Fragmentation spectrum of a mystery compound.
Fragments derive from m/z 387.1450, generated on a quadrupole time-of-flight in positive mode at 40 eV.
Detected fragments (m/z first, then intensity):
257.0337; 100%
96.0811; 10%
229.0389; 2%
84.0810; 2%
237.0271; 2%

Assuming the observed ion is [M+H]+, M is 387.1450 - 1.0073 = 386.1377 Da.
Mass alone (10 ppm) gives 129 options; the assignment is C17H18F4N4O2, error +2.9 ppm, RDBE 9.
Explained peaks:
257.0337 C11H5F4N2O+, loss of C6H14N2O
96.0811 C6H10N+, loss of C11H9F4N3O2
Proposed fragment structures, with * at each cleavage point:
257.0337 *C(=O)c1cnn(-c2ccccc2F)c1C(F)(F)F
Pretty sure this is 4-(aminomethyl)-1-[1-(2-fluorophenyl)-5-(trifluoromethyl)-1H-pyrazole-4-carbonyl]piperidin-4-ol, C17H18F4N4O2, SMILES NCC1(O)CCN(C(=O)c2cnn(-c3ccccc3F)c2C(F)(F)F)CC1.
